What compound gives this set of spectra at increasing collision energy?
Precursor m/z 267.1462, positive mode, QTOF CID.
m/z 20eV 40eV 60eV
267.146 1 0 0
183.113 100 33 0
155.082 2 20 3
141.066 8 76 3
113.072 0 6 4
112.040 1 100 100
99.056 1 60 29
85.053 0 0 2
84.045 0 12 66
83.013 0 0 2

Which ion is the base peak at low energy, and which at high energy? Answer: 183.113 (C9H15N2O2+) and 112.040 (C5H6NO2+), respectively.
Q: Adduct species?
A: [M+H]+
Q: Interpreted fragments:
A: 183.113 C9H15N2O2+, 155.082 C7H11N2O2+, 141.066 C6H9N2O2+, 112.040 C5H6NO2+, 99.056 C4H7N2O+, 84.045 C4H6NO+
Q: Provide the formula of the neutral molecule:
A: C12H18N4O3
Q: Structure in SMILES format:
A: CCCN(Cc1nnc(C)o1)C1CC(=O)N(C)C1=O
